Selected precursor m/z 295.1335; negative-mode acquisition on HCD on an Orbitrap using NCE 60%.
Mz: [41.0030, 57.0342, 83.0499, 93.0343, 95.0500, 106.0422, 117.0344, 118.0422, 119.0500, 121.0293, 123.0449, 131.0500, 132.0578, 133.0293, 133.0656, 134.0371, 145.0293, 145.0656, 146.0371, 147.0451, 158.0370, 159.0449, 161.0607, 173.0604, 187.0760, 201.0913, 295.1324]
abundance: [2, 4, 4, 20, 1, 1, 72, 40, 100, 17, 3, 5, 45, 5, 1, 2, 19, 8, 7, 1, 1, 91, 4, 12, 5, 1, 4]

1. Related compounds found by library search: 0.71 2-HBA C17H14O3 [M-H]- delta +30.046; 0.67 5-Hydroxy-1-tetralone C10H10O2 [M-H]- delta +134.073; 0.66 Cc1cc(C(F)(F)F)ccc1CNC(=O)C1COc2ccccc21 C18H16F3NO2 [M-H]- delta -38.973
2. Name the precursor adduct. [M-H]-
3. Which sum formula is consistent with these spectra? C19H20O3
4. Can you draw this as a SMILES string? O=C(C=Cc1ccc(O)cc1)CCCCc1ccc(O)cc1
